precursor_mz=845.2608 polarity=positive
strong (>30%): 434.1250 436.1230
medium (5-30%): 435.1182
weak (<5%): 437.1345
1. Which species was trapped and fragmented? [2M+Na]+
2. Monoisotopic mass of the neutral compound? 411.1350
3. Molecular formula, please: C22H22ClN3O3
4. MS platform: Bruker timsTOF Pro 2
5. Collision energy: 40 eV
6. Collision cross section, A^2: 274.3
